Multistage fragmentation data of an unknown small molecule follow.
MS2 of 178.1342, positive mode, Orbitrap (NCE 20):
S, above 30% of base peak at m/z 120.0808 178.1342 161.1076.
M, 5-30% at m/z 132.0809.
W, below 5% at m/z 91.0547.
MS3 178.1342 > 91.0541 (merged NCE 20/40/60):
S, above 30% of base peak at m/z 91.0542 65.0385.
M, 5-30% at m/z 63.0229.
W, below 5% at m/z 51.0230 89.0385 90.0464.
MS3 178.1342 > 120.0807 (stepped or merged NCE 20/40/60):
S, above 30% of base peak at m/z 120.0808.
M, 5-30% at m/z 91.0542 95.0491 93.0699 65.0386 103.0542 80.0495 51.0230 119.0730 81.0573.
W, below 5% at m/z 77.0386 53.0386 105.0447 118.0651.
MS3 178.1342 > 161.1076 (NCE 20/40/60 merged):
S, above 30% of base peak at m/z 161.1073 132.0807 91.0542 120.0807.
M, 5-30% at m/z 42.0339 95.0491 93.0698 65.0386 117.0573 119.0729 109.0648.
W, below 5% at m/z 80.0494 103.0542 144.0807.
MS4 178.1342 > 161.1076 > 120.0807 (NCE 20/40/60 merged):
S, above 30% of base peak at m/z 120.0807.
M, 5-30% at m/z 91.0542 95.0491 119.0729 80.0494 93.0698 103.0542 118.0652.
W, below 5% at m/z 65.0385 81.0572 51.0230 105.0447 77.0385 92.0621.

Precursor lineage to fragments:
C10H16N3+ -(C3H9N3)-> C7H7+
C10H16N3+ -(C2H6N2)-> C8H10N+
C10H16N3+ -(H3N)-> C10H13N2+ -(C2H3N)-> C8H10N+
- Determine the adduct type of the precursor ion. [M+H]+
- Candidate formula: C10H15N3
- Class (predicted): Phenylmethylamines
- Write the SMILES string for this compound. C(N=C(C)N)c1cccc(CN)c1
